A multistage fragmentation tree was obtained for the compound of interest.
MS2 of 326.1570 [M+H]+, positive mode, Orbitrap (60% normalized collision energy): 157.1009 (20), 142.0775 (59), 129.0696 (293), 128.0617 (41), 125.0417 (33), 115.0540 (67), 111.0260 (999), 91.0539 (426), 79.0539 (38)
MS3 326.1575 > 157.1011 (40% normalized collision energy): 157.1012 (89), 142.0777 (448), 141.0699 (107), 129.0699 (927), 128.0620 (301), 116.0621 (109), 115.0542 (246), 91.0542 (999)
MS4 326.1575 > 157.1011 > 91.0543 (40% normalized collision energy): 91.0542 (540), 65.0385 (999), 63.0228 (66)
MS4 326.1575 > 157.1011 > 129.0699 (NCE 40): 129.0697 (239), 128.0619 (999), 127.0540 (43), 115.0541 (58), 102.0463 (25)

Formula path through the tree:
C20H24NOS+ -(C8H11NOS)-> C12H13+ -(C5H6)-> C7H7+
C20H24NOS+ -(C8H11NOS)-> C12H13+ -(C2H4)-> C10H9+
1. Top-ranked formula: C20H23NOS
2. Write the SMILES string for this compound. Cc1ccsc1CCC(=O)N1CC2(CC(c3ccccc3)C2)C1
3. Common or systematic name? 3-(3-methylthiophen-2-yl)-1-{6-phenyl-2-azaspiro[3.3]heptan-2-yl}propan-1-one
